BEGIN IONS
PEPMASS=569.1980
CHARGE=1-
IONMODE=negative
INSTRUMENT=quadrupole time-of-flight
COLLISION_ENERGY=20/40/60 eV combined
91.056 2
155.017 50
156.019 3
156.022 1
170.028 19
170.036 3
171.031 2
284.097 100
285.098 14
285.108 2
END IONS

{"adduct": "[2M-H]-", "neutral_mass": "285.1035", "formula": "C13H19NO4S", "smiles": "Cc1ccc(S(=O)(=O)NC(CC(C)C)C(=O)O)cc1", "name": "4-methyl-2-(4-methylbenzenesulfonamido)pentanoic acid"}
